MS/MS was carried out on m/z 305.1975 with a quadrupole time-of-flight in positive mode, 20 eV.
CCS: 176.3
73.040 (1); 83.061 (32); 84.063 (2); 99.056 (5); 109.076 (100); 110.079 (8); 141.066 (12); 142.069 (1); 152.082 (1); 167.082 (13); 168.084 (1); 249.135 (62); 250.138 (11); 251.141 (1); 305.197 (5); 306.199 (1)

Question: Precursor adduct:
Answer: [M+H]+
Question: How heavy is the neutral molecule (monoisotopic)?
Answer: 304.1899
Question: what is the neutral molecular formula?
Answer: C16H24N4O2
Question: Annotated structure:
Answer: Cc1nn(C(C)(C)C)cc1C(C)NC(=O)NCc1ccco1
Question: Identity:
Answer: 1-[1-(1-tert-butyl-3-methyl-1H-pyrazol-4-yl)ethyl]-3-[(furan-2-yl)methyl]urea
